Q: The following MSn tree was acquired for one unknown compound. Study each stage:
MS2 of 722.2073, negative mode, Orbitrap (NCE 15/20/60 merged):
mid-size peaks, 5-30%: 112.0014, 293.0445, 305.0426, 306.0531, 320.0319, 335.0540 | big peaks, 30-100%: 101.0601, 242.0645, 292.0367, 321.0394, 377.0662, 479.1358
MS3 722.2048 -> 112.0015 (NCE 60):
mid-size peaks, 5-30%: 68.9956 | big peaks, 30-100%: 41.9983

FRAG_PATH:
C34H35F3NO13- -(C32H34O12)-> C2HF3NO-
- Ionized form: [M-H]-
- Molecular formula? C34H36F3NO13
- What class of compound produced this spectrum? Anthracyclines
- Output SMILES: CCCCC(=O)OCC(=O)C1(O)Cc2c(O)c3c(c(O)c2C(OC2CC(NC(=O)C(F)(F)F)C(O)C(C)O2)C1)C(=O)c1c(OC)cccc1C3=O
- Proposed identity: Valrubicin
